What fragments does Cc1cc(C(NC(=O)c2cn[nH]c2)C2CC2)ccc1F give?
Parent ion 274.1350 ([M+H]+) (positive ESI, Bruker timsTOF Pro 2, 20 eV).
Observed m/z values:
<masses>95.0253 109.0440 112.0501 128.0659 143.0854 148.0685 163.0914 180.1189 274.1376</masses>
<heights>196 43 84 82 75 66 999 282 86</heights>
<label>"C4H3N2O+" "C7H6F+" "C4H6N3O+" "" "C11H11+" "C10H9F+" "C11H12F+" "C11H15FN+" "C15H17FN3O+"</label>
Ion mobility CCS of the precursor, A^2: 240.3
